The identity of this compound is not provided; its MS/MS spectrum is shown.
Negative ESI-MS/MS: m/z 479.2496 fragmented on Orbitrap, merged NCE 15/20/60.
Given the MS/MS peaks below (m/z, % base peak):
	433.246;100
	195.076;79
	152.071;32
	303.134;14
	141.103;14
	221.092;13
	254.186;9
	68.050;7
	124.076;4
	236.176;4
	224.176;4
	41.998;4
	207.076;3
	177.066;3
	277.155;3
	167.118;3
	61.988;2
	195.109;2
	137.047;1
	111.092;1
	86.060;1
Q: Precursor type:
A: [M+HCOO]-
Q: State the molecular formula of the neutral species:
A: C22H34N4O5
Q: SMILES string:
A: COC(=O)c1c(C)[nH]c(C(=O)N2CCC(CC(=O)NCCN3CCOCC3)CC2)c1C
